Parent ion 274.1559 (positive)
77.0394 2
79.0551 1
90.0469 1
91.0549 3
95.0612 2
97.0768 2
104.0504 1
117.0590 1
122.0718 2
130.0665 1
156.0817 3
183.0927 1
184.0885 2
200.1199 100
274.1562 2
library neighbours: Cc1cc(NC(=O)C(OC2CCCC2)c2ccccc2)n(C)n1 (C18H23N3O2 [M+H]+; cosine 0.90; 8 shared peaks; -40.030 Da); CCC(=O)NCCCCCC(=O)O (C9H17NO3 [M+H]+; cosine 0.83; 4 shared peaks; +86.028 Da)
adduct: [M+H]+
formula: C15H19N3O2
precursor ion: C15H20N3O2+
rdbe: 8
smiles: c1(C(OCC)C(=O)Nc2cc(C)nn2C)ccccc1
instrument: Bruker timsTOF Pro 2
collision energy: 20/40/60 eV combined
ccs: 168.6
